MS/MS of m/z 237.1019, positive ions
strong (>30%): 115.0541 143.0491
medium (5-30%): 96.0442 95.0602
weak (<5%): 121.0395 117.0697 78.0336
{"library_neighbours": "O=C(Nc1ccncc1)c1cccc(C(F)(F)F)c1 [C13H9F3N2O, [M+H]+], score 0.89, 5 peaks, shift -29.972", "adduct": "[M+H]+", "neutral_mass": "236.0950", "formula": "C15H12N2O", "fragments": "143.0491 C10H7O+, 121.0395 C6H5N2O+, 115.0541 C9H7+, 95.0602 C5H7N2+", "class": "Imidazopyridines / Imidazopyridinones", "groups": "benzene ring", "smiles": "C1c2ccccc2CC12C(=O)N=C1C=CC=CN12", "instrument": "Orbitrap ID-X", "collision_energy": "NCE 60%"}
